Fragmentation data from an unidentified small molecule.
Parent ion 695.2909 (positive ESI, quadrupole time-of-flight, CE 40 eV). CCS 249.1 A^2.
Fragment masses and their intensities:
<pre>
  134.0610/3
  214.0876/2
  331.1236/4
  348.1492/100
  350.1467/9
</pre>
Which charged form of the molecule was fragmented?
[2M+H]+
What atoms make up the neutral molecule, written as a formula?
C16H21N5O2S
Give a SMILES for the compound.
CCn1c(SCc2ccc(C(N)=O)cc2)nnc1N1CCOCC1
